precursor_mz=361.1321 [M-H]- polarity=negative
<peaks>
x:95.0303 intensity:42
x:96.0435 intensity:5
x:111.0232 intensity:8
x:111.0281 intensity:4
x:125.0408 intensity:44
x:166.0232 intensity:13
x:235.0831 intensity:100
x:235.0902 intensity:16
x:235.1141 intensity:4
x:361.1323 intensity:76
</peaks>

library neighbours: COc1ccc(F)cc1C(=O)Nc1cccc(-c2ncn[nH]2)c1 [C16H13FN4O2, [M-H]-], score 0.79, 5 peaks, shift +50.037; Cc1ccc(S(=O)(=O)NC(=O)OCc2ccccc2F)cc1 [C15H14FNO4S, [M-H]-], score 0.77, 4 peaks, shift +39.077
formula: C17H19FN4O4
smiles: COc1cccc(F)c1C(=O)Nc1ccn(CC(=O)N2CCOCC2)n1
instrument: Bruker timsTOF Pro 2
collision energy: 20 eV
ccs: 185.4
